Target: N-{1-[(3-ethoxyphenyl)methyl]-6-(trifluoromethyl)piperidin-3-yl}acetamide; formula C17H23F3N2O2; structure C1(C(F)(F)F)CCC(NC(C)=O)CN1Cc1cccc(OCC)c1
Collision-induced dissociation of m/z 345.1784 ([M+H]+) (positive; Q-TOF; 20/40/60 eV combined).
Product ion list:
77.039 81
79.055 74
91.055 111
107.050 284
135.081 999
345.179 299
CCS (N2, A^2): 174.8
